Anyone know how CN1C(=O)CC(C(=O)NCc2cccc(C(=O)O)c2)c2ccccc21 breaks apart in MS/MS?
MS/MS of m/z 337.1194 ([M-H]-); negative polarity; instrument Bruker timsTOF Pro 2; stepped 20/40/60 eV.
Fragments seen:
strong (>30%): 337.121
medium (5-30%): 130.065 293.129
weak (<5%): 160.078
Collision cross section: 199.7
